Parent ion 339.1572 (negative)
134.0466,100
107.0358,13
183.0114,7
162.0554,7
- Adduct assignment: [M-H]-
- Formula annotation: C17H20N6O2
- Elemental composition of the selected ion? C17H19N6O2-
- Assigned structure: COc1c(C)ccc(NC(=O)C(C)n2cnc3c(N)ncnc32)c1C
- Compound: 2-(6-amino-9H-purin-9-yl)-N-(3-methoxy-2,4-dimethylphenyl)propanamide
- MS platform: Orbitrap ID-X
- Which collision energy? 60% (normalized)
